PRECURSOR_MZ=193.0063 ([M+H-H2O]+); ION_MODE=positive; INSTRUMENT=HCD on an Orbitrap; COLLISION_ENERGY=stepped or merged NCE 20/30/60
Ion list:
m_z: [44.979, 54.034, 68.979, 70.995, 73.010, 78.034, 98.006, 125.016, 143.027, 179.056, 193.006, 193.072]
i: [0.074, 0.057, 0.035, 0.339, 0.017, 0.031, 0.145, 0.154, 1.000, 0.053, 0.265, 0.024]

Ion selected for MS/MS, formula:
C8H5N2O2S+
Write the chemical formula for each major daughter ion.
125.016 C5H5N2S+
For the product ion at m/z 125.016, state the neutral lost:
C3O2
Write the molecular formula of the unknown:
C8H6N2O3S
Which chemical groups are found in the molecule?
carboxylic acid; thiazole; pyrimidine
Any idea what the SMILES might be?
n12c(C)csc1ncc(C(=O)O)c2=O
